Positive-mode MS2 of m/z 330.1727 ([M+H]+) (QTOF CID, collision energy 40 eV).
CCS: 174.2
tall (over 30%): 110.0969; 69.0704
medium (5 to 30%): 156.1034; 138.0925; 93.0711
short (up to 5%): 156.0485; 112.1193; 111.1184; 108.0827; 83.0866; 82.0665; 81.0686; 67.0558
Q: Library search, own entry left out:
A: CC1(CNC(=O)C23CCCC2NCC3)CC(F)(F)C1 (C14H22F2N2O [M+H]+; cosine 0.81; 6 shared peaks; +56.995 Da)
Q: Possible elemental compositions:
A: C16H27NO4S (-2.0 ppm), C9H24FN7O3S (+2.7 ppm), C15H25FN3O2P (-4.3 ppm), C17H23N5S (-6.1 ppm); 35 CHNOPSFCl formulas within 10 ppm
Q: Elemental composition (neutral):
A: C16H27NO4S
Q: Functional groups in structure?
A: carboxylic acid, sulfonamide, pyrrolidine
Q: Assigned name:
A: rac-(3aR,6aS)-1-[(1-methylcyclohexyl)methanesulfonyl]-octahydrocyclopenta[b]pyrrole-3a-carboxylic acid
Q: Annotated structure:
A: CC1(CS(=O)(=O)N2CCC3(C(=O)O)CCCC23)CCCCC1
